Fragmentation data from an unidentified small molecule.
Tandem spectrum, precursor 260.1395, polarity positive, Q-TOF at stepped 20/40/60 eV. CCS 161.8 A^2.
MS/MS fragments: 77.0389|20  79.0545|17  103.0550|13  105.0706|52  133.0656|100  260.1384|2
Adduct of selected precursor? [M+H]+
Molecular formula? C14H17N3O2
Which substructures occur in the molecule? amide; benzene ring
Give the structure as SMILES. Cc1cc(C)cc(C(=O)NCC(C)c2ncon2)c1
